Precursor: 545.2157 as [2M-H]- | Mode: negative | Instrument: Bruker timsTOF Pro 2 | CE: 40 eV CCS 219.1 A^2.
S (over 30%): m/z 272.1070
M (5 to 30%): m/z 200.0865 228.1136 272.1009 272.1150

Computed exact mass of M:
273.1113
Which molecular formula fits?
C14H15N3O3
Functional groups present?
carboxylic acid; amide; benzene ring; pyrazole
What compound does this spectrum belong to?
3-[4-(1-methyl-1H-pyrazole-4-amido)phenyl]propanoic acid
In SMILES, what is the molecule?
Cn1cc(C(=O)Nc2ccc(CCC(=O)O)cc2)cn1
